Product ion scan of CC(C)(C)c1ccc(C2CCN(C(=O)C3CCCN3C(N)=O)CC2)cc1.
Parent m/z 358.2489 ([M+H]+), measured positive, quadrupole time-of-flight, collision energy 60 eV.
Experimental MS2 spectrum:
# +++ (over 30%)
70.0661 [C4H8N+], 147.1175 [C11H15+]
# ++ (5 to 30%)
84.0817 [C5H10N+], 105.0705 [C8H9+], 113.0716 [C5H9N2O+], 117.0705 [C9H9+], 119.0865 [C9H11+], 125.0715 [C6H9N2O+], 132.0939 [C10H12+], 143.0867 [C11H11+], 145.1016 [C11H13+], 162.1286 [C11H16N+], 218.1908 [C15H24N+]
# + (up to 5%)
68.0505 [C4H6N+], 91.0548 [C7H7+], 131.0864 [C10H11+], 159.1178 [C12H15+], 188.1080 [C12H14NO+], 202.1611 [C14H20N+], 216.1757 [C15H22N+]
CCS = 201.3
